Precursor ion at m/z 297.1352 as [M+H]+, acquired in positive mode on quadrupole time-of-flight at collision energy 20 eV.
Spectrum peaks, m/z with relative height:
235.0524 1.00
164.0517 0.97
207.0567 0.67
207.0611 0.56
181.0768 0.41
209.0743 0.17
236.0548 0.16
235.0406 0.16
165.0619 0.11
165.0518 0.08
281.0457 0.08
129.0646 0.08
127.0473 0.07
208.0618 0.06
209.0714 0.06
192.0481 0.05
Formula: C13H17FN4O3
Name: 3-({2-[(ethylcarbamoyl)amino]-2-oxoethyl}amino)-5-fluoro-4-methylbenzamide
Smiles: CCNC(=O)NC(=O)CNc1cc(C(N)=O)cc(F)c1C
